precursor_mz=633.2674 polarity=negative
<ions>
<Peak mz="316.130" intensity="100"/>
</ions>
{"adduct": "[2M-H]-", "neutral_mass": "317.1376", "formula": "C16H19N3O4", "rdbe": "9", "instrument": "Bruker timsTOF Pro 2", "collision_energy": "20 eV", "ccs": "247.7"}
